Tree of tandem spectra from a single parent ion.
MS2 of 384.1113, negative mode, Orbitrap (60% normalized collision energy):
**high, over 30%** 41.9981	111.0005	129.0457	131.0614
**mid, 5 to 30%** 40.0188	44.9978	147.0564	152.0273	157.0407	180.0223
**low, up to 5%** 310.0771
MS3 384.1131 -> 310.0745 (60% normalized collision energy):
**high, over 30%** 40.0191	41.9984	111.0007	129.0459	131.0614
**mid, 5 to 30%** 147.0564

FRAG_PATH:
C20H19ClN3O3- -(C3H6O2)-> C17H13ClN3O-
{"adduct": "[M+HCOO]-", "formula": "C19H18ClN3O", "smiles": "O=C(Cc1c[nH]c2ncccc12)NC1(c2ccc(Cl)cc2)CCC1"}
